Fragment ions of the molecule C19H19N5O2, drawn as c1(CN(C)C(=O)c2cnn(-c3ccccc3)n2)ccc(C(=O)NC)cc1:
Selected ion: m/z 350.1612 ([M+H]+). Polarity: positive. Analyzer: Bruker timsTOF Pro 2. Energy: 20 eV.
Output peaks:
"mz","intensity","Ion"
"120.0813","10.3","C8H10N+"
"148.0763","100.0","C9H10NO+"
"319.1189","6.0","C18H15N4O2+"
"350.1613","4.3","C19H20N5O2+"
CCS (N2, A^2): 192.7
